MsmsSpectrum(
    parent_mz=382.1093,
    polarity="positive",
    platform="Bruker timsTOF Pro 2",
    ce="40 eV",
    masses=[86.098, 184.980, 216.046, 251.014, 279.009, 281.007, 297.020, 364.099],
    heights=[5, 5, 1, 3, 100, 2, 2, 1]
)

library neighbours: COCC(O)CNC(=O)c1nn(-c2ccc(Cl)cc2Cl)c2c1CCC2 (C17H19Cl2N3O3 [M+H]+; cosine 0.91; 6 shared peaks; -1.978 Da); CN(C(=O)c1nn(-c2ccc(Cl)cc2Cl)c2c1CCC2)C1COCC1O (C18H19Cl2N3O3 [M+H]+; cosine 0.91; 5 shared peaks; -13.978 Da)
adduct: [M+H]+
neutral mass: 381.1011
candidate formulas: C11H25FNO8PS (-0.6 ppm), C18H21Cl2N3O2 (+2.5 ppm), C11H23ClF3N5S2 (-4.0 ppm), C10H18F3N3O9 (+6.6 ppm); 144 CHNOPSFCl formulas within 10 ppm
formula: C18H21Cl2N3O2
fragments: 279.009 C13H9Cl2N2O+, 86.098 C5H12N+
smiles: CCN(CC(C)O)C(=O)c1nn(-c2ccc(Cl)cc2Cl)c2c1CCC2
name: 1-(2,4-dichlorophenyl)-N-ethyl-N-[(2R)-2-hydroxypropyl]-1H,4H,5H,6H-cyclopenta[c]pyrazole-3-carboxamide
